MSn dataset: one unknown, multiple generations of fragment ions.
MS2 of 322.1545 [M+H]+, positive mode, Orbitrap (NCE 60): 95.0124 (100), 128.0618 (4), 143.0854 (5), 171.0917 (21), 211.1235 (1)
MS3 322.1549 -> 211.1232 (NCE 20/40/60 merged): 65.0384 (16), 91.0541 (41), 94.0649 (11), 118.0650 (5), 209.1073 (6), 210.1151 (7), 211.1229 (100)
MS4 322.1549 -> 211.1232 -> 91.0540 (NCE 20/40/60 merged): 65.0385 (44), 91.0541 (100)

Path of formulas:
C19H20N3O2+ -(C5H5NO2)-> C14H15N2+ -(C7H8N2)-> C7H7+
Q: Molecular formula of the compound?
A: C19H19N3O2
Q: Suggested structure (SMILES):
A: Cc1cccc(-c2cc3n(n2)CCCN(C(=O)c2ccoc2)C3)c1
